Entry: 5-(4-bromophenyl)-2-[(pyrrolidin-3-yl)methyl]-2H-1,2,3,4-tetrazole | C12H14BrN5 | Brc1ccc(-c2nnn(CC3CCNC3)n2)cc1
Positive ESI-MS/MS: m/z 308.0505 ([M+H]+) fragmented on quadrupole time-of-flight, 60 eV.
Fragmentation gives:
#Product m/z	Relative intensity
154.9504	999
99.0920	526
70.0660	439
131.0621	347
181.9594	263
82.0656	256
68.0506	222
168.9649	209
